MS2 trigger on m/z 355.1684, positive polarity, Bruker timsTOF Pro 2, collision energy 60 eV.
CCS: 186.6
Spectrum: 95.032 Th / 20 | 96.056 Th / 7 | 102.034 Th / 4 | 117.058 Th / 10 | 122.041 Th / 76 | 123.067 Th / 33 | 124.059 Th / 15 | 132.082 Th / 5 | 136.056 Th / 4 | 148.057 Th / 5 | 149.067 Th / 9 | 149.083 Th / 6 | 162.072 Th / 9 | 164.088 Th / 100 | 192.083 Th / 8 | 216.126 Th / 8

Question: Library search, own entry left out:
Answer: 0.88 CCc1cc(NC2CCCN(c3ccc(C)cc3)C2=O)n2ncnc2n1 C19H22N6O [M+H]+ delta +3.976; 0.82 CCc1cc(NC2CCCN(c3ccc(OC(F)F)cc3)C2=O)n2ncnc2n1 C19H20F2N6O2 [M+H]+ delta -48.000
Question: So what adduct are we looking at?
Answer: [M+H]+
Question: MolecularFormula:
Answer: C18H19FN6O
Question: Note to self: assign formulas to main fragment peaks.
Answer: 192.083 C11H11FNO+; 164.088 C10H11FN+; 162.072 C10H9FN+; 122.041 C7H5FN+; 95.032 C6H4F+
Question: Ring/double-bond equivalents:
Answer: 12
Question: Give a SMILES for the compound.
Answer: N(c1cc(CC)nc2ncnn12)C1CCCN(c2ccccc2F)C1=O
Question: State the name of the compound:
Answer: 3-({5-ethyl-[1,2,4]triazolo[1,5-a]pyrimidin-7-yl}amino)-1-(2-fluorophenyl)piperidin-2-one
